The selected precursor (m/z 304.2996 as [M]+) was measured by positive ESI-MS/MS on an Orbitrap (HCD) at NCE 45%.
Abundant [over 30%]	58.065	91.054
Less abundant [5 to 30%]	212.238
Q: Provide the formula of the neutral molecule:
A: C21H38N+
Q: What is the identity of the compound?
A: Benzododecinium
Q: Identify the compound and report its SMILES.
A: CCCCCCCCCCCC[N+](C)(C)Cc1ccccc1
